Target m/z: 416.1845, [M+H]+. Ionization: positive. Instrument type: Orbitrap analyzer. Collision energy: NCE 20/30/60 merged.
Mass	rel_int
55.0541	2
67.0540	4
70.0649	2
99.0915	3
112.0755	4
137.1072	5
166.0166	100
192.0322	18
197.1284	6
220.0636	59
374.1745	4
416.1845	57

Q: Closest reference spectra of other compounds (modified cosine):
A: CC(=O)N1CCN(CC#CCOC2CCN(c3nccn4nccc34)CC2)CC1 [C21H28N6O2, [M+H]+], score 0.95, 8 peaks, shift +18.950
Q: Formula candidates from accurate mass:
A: C21H26ClN5O2 (-0.7 ppm), C20H34NO2PS2 (+0.9 ppm), C11H23F6N7O3 (+1.4 ppm), C14H31ClFN7S2 (+4.2 ppm); 56 CHNOPSFCl formulas within 5 ppm
Q: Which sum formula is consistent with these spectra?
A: C21H26ClN5O2
Q: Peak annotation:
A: 374.1745 C19H25ClN5O+; 220.0636 C11H11ClN3+; 197.1284 C10H17N2O2+; 192.0322 C9H7ClN3+; 166.0166 C7H5ClN3+; 137.1072 C8H13N2+; 112.0755 C6H10NO+; 67.0540 C5H7+
Q: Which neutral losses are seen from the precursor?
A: C2H2O (ketene) to 374.1745
Q: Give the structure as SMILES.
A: CC(=O)N1CCN(CC#CCOC2CCN(c3ncc(C#N)cc3Cl)CC2)CC1
